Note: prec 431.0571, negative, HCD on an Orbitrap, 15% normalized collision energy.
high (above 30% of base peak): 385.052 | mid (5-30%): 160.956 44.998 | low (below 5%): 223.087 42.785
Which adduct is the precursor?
[M+HCOO]-
Which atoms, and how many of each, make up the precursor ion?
C21H17Cl2N2O4-
What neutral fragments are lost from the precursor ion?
CH2O2 (formic acid from the adduct) to 385.052
Deduce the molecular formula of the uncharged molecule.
C20H16Cl2N2O2
2D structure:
O=C(NCc1ccccn1)c1ccc(COc2cc(Cl)ccc2Cl)cc1
